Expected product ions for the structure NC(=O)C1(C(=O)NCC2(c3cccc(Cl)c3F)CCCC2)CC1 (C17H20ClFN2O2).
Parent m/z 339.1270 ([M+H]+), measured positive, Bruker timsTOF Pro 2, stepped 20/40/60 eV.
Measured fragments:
**TALL (>30%)** 143.007 [C7H5ClF+],209.054 [C12H11ClF+],322.101 [C17H18ClFNO2+],339.127 [C17H21ClFN2O2+]
**MEDIUM (5-30%)** 97.029 [C5H5O2+],112.040 [C5H6NO2+],114.055 [C5H8NO2+],134.053 [C9H7F+],169.022 [C9H7ClF+],181.022 [C10H7ClF+],211.069 [C12H13ClF+]
**SHORT (<5%)** 304.091 [C17H16ClFNO+]
CCS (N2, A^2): 175.3
